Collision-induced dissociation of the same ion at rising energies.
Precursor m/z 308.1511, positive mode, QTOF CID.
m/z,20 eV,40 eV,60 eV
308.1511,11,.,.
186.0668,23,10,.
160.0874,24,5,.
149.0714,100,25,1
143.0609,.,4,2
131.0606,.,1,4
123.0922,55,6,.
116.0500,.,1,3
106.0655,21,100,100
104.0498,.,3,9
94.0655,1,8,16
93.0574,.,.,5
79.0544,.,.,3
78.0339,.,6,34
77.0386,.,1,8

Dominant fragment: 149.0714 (C8H9N2O+) at low energy, 106.0655 (C7H8N+) at high energy.
1. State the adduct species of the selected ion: [M+H]+
2. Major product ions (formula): 186.0668 C10H8N3O+, 160.0874 C9H10N3+, 149.0714 C8H9N2O+, 123.0922 C7H11N2+, 106.0655 C7H8N+, 94.0655 C6H8N+, 78.0339 C5H4N+
3. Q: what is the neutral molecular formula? C17H17N5O
4. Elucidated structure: N(CCc1ccccn1)C(=O)Nc1cnn(-c2ccccc2)c1
5. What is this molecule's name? 3-(1-phenyl-1H-pyrazol-4-yl)-1-[2-(pyridin-2-yl)ethyl]urea
